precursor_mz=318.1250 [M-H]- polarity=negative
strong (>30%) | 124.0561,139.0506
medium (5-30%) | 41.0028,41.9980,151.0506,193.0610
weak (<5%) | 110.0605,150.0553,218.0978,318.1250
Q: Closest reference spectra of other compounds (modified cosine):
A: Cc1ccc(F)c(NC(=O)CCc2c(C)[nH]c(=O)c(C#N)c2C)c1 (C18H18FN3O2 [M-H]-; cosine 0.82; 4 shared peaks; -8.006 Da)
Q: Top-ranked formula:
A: C16H18FN3O3
Q: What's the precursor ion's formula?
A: C16H17FN3O3-
Q: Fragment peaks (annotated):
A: 193.0610 C9H9N2O3-; 151.0506 C7H7N2O2-; 139.0506 C6H7N2O2-; 124.0561 C7H7FN-; 41.9980 CNO-
Q: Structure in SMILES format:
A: Cc1ccc(NC(=O)CCc2c(C)[nH]c(=O)n(C)c2=O)cc1F
Q: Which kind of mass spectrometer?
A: Orbitrap ID-X
Q: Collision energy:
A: NCE 45%
